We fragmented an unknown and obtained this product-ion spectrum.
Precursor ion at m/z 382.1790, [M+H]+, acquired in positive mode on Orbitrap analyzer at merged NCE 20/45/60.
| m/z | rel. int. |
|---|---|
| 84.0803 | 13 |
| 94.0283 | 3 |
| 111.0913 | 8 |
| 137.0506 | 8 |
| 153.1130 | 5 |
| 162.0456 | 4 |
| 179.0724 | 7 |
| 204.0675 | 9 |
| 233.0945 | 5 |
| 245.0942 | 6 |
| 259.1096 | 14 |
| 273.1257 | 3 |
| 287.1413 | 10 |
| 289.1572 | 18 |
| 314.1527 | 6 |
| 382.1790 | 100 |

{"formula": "C19H20FN7O", "groups": "aniline nitrogen; benzene ring; piperidine; furan; aryl fluoride", "name": "N-(4-fluorophenyl)-4-[(2E)-2-(furan-2-ylmethylidene)hydrazinyl]-6-(piperidin-1-yl)-1,3,5-triazin-2-amine", "smiles": "Fc1ccc(Nc2nc(NN=Cc3ccco3)nc(N3CCCCC3)n2)cc1"}
